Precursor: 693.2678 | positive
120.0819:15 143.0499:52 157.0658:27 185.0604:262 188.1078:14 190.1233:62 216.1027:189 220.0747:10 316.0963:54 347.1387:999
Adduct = [2M+H]+
Formula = C16H18F4N2O2
Smiles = CN1C(=O)CCC(C(=O)NCC(F)(F)C(F)F)C1c1ccccc1
Instrument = Bruker timsTOF Pro 2
Collision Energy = 20/40/60 eV combined
Ccs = 256.9
